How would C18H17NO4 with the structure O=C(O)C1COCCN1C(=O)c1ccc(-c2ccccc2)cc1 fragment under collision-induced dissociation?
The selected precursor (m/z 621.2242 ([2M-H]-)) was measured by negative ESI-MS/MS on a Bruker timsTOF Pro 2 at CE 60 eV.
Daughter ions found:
[153.0710,58%][C12H9-] [153.0807,8%] [197.0607,100%] [266.1190,3%][C17H16NO2-].
Collision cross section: 243.4
